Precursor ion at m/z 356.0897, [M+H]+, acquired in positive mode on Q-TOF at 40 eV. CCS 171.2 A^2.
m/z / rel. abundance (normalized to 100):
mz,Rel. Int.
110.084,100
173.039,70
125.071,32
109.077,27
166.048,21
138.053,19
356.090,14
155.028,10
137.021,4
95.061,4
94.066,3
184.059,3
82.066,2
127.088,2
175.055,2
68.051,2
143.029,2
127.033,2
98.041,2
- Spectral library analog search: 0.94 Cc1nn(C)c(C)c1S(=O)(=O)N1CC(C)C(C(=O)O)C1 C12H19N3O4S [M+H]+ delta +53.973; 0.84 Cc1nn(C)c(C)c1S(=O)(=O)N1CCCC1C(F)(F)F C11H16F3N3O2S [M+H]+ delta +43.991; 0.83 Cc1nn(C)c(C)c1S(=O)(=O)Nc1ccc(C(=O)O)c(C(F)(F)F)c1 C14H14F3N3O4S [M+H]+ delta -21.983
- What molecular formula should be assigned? C12H16F3N3O4S
- Fragmentation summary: 166.048 C6H7F3NO+; 110.084 C6H10N2+; 109.077 C6H9N2+
- Structure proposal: Cc1nn(C)c(C)c1S(=O)(=O)N1CC(C(=O)O)C(C(F)(F)F)C1
